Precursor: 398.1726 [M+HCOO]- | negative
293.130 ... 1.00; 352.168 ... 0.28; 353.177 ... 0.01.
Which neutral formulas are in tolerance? C20H23N3O3 (+1.3 ppm), C13H20FN9O2 (+5.7 ppm), C18H20FN7 (-5.7 ppm), C17H27N3O3S (-8.3 ppm); 46 CHNOPSFCl formulas within 10 ppm. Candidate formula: C20H23N3O3. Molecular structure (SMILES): Cc1ccc(-c2cncc(C(=O)N3CCCC(O)(CC(N)=O)C3)c2)cc1. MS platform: Bruker timsTOF Pro 2. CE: 20 eV. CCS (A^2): 193.0.
